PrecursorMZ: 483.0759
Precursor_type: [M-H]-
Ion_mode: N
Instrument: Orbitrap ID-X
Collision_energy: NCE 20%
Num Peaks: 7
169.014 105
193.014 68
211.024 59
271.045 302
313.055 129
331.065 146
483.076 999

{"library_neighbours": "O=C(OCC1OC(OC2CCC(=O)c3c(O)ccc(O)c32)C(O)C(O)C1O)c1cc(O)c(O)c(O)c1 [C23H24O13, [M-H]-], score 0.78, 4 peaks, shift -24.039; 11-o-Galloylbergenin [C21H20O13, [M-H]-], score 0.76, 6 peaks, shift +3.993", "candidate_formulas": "C14H25ClO16 (+0.1 ppm), C14H24ClF2N2O10P (+1.4 ppm), C25H19ClF2N2O2S (+1.6 ppm), C20H20O14 (-4.4 ppm); 251 CHNOPSFCl formulas within 5 ppm", "formula": "C20H20O14", "smiles": "O=C(OCC1OC(OC(=O)c2cc(O)c(O)c(O)c2)C(O)C(O)C1O)c1cc(O)c(O)c(O)c1", "reported_from": "Phyllanthus emblica, Terminalia chebula, Vachellia tortilis, Vachellia nilotica and 4 more"}
